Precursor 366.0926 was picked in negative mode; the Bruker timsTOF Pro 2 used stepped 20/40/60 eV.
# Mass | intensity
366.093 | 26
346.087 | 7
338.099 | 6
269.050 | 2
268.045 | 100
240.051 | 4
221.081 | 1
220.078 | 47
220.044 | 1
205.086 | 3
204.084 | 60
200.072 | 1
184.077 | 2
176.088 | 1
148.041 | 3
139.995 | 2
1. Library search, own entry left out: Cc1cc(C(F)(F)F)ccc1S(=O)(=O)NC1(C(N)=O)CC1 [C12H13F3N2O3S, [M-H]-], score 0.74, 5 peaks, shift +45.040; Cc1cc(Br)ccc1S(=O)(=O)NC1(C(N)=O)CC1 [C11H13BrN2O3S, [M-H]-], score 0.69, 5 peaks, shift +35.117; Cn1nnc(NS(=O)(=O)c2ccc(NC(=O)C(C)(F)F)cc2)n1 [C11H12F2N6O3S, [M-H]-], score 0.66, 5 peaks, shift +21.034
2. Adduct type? [M-H]-
3. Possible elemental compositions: C16H18FN3O4S (-0.9 ppm), C9H24ClFN5O3PS (-3.1 ppm), C14H21ClF2N3O2P (-8.0 ppm), C17H16F3N3OS (+8.9 ppm); 117 CHNOPSFCl formulas within 10 ppm
4. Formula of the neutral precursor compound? C16H18FN3O4S
5. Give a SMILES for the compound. C1CNC(=O)CN1S(=O)(=O)c1ccc(C(=O)N2CCC=C(F)C2)cc1
